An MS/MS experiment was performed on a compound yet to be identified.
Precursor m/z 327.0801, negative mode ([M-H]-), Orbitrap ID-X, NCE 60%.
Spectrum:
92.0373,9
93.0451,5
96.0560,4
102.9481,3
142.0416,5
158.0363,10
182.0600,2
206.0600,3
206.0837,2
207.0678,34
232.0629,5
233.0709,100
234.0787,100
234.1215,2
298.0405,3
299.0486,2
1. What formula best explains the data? C17H16N2O3S
2. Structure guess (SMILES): CCOc1ccc2cc(S(=O)(=O)Nc3ccncc3)ccc2c1
